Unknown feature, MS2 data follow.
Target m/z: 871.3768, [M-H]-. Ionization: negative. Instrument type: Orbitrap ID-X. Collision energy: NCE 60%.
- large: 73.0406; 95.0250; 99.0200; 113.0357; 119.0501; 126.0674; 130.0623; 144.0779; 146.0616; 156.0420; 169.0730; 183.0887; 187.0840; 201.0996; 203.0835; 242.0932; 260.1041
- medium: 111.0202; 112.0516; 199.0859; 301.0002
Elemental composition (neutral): C42H52N10O11
Resolved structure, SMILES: CC(NC(=O)CN)C(=O)NC(CO)C(=O)NC(Cc1ccccc1)C(=O)NC(Cc1ccc(O)cc1)C(=O)NC(CO)C(=O)NC(Cc1c[nH]c2ccccc12)C(=O)NCC(N)=O
Which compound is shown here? Leucokinin VIII
